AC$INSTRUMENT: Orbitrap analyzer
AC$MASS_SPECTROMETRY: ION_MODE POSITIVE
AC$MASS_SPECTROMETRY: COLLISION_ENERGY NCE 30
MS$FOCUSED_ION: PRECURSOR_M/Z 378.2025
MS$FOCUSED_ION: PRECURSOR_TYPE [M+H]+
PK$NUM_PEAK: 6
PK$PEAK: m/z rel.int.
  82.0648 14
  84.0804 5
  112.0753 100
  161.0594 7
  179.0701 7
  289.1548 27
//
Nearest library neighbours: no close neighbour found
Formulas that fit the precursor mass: C10H29FN7O5P (+0.1 ppm), C19H27N3O5 (+0.4 ppm), C14H30F3N3O3S (-2.1 ppm), C20H28FN3OS (+4.0 ppm), C17H32FN3OS2 (-4.9 ppm); 29 CHNOPSFCl formulas within 5 ppm
Predicted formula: C19H27N3O5
Fragment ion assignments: 289.1548 C16H21N2O3+, 179.0701 C10H11O3+, 161.0594 C10H9O2+, 112.0753 C6H10NO+, 84.0804 C5H10N+, 82.0648 C5H8N+
Structurally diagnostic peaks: 84.0804 = tetrahydropyridinium (piperidine type)
Which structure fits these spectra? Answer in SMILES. COc1cc(C(=O)O)ccc1CCNC(=O)C1CCN(C(=O)N(C)C)CC1
